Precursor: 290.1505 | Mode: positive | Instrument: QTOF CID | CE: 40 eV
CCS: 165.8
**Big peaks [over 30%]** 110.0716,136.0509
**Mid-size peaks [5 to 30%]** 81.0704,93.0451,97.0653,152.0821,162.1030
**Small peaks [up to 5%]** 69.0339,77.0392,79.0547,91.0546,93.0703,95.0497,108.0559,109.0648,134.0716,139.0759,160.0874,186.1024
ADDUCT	[M+H]+
FORMULA	C15H19N3O3
PRECURSOR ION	C15H20N3O3+
RDBE	8
SMILES	CC(=O)Nc1cccnc1NC(=O)C1CCOC1C1CC1
NAME	rac-(2R,3S)-2-cyclopropyl-N-(3-acetamidopyridin-2-yl)oxolane-3-carboxamide
